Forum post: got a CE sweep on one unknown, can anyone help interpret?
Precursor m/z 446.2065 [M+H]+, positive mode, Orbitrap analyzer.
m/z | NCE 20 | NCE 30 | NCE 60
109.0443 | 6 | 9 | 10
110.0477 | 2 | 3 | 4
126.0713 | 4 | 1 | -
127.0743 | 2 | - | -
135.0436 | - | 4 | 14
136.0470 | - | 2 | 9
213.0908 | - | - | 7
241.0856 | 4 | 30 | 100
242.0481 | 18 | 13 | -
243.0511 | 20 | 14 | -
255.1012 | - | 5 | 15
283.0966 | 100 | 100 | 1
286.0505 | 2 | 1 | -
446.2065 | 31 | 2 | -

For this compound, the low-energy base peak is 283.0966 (C17H15O4+) and the high-energy base peak is 241.0856 (C15H13O3+).
Fragments	283.0966 C17H15O4+; 255.1012 C16H15O3+; 241.0856 C15H13O3+
Formula	C26H27N3O4
Smiles	Cc1oc2cc3oc(=O)c(CCC(=O)N4CCN(c5ccccn5)CC4)c(C)c3cc2c1C
Name	2-[4-(3-{2,3,5-trimethyl-7-oxofuro[3,2-g]chromen-6-yl}propanoyl)piperazin-1-yl]pyridin-1-ium
